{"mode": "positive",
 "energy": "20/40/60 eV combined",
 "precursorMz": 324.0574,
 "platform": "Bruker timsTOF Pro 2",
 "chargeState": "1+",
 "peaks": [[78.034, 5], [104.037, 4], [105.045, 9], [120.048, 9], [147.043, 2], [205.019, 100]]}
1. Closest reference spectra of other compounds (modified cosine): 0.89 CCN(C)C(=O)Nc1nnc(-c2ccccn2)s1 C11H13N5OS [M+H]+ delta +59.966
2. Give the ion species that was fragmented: [M+H]+
3. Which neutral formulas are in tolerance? C9H11F2N5O4S (+0.4 ppm), C12H13N5O2S2 (-2.9 ppm), C7H10F5N5O2S (+8.0 ppm), C9H12ClF2N7S (-9.4 ppm); 84 CHNOPSFCl formulas within 10 ppm
4. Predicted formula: C12H13N5O2S2
5. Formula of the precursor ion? C12H14N5O2S2+
6. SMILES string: c1cccnc1-c1nnc(NC(=O)N2CCS(=O)CC2)s1
